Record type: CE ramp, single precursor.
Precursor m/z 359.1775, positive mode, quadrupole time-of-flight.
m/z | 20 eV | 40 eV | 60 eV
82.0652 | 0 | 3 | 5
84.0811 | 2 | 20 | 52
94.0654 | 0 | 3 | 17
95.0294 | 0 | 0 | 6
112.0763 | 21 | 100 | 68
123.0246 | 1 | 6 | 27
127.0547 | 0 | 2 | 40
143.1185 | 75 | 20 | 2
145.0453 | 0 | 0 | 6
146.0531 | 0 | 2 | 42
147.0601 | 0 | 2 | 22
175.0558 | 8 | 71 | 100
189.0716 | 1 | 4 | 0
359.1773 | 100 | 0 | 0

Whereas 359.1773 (C20H24FN2O3+) is the most intense fragment under gentle conditions, 175.0558 (C11H8FO+) prevails under harsh ones.
Adduct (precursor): [M+H]+. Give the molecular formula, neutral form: C20H23FN2O3. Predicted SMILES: c1cccc(-c2ccc(CCC(=O)N3CCC(C(=O)NC)CC3)o2)c1F.
